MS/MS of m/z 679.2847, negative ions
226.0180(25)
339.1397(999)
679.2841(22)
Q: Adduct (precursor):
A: [2M-H]-
Q: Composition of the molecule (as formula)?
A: C16H24N2O4S
Q: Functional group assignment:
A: carboxylic acid, aniline nitrogen, sulfonamide, benzene ring
Q: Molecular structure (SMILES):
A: CN(C1CCCCC1)S(=O)(=O)Nc1cccc(CCC(=O)O)c1
Q: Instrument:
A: Bruker timsTOF Pro 2
Q: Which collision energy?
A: 20 eV
Q: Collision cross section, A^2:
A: 243.2
